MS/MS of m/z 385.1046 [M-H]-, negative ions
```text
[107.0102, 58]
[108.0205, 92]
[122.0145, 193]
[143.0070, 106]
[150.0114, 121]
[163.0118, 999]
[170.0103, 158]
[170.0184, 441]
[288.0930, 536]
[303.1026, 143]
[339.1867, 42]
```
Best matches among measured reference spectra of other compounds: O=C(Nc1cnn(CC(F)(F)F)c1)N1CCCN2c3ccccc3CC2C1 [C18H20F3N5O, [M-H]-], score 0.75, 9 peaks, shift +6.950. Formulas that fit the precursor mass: C15H15ClN10O (0.0 ppm), C17H18ClF3N4O (-0.6 ppm), C17H24Cl2N4S (+5.2 ppm); 159 CHNOPSFCl formulas within 10 ppm. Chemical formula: C17H18ClF3N4O. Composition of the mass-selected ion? C17H17ClF3N4O-. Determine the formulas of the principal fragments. 303.1026 C15H16ClN4O-; 288.0930 C15H15ClN3O-; 122.0145 C5HFN3-; 108.0205 C4H2N3O-. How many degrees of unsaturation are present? 9. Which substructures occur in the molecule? urea, benzene ring, piperidine, pyrazole, trifluoromethyl, aryl chloride. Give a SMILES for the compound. O=C(Nc1cnn(CC(F)(F)F)c1)N1CCC(c2cccc(Cl)c2)CC1. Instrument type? Bruker timsTOF Pro 2. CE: 40 eV. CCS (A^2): 217.9.
